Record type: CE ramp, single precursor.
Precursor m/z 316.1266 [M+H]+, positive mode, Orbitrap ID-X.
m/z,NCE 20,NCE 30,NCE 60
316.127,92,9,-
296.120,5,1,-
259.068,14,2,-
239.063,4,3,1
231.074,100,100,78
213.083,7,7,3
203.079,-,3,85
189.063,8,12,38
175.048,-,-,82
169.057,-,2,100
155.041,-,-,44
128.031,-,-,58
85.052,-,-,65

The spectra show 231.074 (C10H10F3N2O+) as the strongest signal at low energy, with 169.057 (C8H7F2N2+) taking its place at high energy.
Q: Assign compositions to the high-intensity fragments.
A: 259.068 C11H10F3N2O2+; 231.074 C10H10F3N2O+; 203.079 C9H10F3N2+; 189.063 C8H8F3N2+; 175.048 C7H6F3N2+; 169.057 C8H7F2N2+; 155.041 C7H5F2N2+; 128.031 C6H4F2N+
Q: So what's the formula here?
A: C14H16F3N3O2
Q: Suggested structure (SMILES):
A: O=C(NC1CC1)C1CN(c2ncccc2C(F)(F)F)CCO1
